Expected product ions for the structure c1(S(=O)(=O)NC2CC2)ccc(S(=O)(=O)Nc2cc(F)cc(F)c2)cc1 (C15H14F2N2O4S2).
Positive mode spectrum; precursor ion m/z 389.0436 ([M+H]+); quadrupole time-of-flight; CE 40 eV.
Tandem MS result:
252.0302, 19 | 204.0625, 29 | 204.0573, 12 | 203.0585, 9 | 203.0528, 12 | 184.0563, 21 | 168.0627, 36 | 154.0493, 18 | 154.0450, 28 | 138.9863, 20 | 76.0308, 27 = C6H4+ | 75.0230, 100 = C6H3+.
CCS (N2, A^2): 187.6
